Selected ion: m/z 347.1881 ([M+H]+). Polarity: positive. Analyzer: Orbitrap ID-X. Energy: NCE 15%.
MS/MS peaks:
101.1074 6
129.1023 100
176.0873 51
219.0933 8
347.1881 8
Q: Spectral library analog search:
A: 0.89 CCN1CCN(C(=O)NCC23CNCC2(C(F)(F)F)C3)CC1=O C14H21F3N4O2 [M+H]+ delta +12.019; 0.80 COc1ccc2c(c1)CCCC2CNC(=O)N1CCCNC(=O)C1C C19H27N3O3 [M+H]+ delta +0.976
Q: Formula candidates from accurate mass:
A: C10H25ClF2N8O (+0.1 ppm), C18H23FN4O2 (+0.9 ppm), C17H30O5S (-1.7 ppm), C17H28ClFN2O2 (-4.4 ppm), C17H27FO6 (+4.8 ppm); 21 CHNOPSFCl formulas within 5 ppm
Q: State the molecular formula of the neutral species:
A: C18H23FN4O2
Q: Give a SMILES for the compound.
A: C(Cc1cn(C)c2cc(F)ccc12)NC(=O)N1CC(=O)N(C)C(C)C1
